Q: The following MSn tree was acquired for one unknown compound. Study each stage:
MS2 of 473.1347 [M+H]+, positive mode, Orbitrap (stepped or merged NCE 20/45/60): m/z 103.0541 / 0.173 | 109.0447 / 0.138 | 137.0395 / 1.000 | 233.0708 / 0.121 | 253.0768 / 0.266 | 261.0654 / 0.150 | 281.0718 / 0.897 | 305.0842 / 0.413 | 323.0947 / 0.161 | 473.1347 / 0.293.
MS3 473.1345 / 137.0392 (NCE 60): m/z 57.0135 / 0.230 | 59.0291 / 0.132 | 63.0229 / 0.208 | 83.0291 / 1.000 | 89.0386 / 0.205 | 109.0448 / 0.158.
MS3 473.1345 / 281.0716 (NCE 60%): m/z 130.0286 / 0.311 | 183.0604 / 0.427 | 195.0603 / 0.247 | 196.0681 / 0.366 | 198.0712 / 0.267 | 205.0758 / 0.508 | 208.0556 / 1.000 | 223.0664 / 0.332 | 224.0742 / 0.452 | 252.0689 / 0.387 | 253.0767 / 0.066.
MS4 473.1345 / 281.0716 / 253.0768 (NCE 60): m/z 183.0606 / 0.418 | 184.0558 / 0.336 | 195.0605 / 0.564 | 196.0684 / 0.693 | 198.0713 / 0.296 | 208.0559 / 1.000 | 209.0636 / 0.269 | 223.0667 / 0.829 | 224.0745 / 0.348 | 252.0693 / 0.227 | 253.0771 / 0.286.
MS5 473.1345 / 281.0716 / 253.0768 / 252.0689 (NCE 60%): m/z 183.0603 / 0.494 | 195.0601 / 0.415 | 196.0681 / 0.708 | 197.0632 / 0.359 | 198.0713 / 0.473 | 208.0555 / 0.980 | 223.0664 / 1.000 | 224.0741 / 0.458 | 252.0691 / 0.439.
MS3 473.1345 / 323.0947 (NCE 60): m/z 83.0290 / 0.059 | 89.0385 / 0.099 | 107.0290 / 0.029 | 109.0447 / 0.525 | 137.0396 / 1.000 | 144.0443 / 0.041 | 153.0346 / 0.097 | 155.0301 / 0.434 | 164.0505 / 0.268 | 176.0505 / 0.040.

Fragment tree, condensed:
C22H17F4N6O2+, minus C14H11F3N6O gives C8H6FO+
C22H17F4N6O2+, minus C6H7F3N4 gives C16H10FN2O2+, minus CO gives C15H10FN2O+, minus H gives C15H9FN2O+
formula: C22H16F4N6O2
smiles: O=C(c1cc(Cc2n[nH]c(=O)c3ccccc23)ccc1F)N1CCn2nc(C(F)(F)F)nc2C1
name: Fluzoparib
